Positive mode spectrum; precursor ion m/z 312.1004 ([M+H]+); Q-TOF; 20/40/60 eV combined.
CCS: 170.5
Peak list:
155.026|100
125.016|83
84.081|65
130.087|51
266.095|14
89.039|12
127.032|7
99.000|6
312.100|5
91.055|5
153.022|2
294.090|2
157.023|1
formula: C15H18ClNO4
smiles: C1(NC(=O)Cc2cc(Cl)ccc2OC)(C(=O)O)CCCC1
